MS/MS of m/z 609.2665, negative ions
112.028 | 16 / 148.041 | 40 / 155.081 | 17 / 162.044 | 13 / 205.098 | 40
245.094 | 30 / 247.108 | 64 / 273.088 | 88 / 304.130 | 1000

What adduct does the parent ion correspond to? [2M-H]-
Formula: C15H19N3O4
Report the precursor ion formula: C30H37N6O8-
Functional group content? amide, lactam, benzene ring
Propose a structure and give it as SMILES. CCCN(CC(=O)NC)C(=O)c1ccc2c(c1)NC(=O)CO2
Which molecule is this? N-methyl-2-[1-(3-oxo-3,4-dihydro-2H-1,4-benzoxazin-6-yl)-N-propylformamido]acetamide
Instrument: Bruker timsTOF Pro 2
CE: stepped 20/40/60 eV
Collision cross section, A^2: 242.3
